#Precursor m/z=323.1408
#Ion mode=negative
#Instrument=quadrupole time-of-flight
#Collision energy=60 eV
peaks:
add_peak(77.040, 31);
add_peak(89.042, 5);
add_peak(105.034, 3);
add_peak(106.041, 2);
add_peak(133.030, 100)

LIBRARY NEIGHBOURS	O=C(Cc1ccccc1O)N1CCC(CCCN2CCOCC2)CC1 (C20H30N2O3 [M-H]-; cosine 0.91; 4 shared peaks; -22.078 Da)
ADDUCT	[M-H]-
CANDIDATE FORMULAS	C13H26Cl2N4O (-0.9 ppm), C19H20N2O3 (+2.1 ppm), C18H25ClO3 (-3.5 ppm), C17H19F3N2O (+9.7 ppm); 42 CHNOPSFCl formulas within 10 ppm
FORMULA	C19H20N2O3
SMILES	Cc1ccccc1C1C(=O)NCCN1C(=O)Cc1cccc(O)c1
NAME	4-[2-(3-hydroxyphenyl)acetyl]-3-(2-methylphenyl)piperazin-2-one
